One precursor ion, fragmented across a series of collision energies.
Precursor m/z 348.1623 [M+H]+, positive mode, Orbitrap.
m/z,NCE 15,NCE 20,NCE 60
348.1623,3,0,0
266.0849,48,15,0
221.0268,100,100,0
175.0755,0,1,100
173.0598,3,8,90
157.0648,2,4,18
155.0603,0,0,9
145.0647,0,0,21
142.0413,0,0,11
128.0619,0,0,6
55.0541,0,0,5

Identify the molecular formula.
C19H25NO3S
Write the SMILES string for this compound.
CCN(C1CCCCC1)S(=O)(=O)c1ccc(OC)c2ccccc12
